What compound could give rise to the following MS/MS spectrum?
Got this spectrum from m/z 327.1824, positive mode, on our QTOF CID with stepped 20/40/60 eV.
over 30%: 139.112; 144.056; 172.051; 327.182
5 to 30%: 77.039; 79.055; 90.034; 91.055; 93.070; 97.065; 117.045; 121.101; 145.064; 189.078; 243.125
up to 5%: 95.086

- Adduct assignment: [M+H]+
- Neutral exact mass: 326.1743
- Precursor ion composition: C18H23N4O2+
- Can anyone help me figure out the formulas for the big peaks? 189.078 C9H9N4O+; 172.051 C9H6N3O+; 144.056 C8H6N3+; 139.112 C9H15O+; 121.101 C9H13+; 97.065 C6H9O+; 93.070 C7H9+; 90.034 C6H4N+
- Write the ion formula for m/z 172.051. C9H6N3O+
- What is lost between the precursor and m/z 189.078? C9H14O
- List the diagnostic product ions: 77.039 = phenyl
- Proposed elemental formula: C18H22N4O2
- Total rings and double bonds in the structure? 10
- Identify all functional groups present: amide; benzene ring
- Which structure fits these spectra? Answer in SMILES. O1CCCC2C(NC(=O)c3cccc(-n4cncn4)c3)C(C)(C)C12
- Compound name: N-{8,8-dimethyl-2-oxabicyclo[4.2.0]octan-7-yl}-3-(1H-1,2,4-triazol-1-yl)benzamide
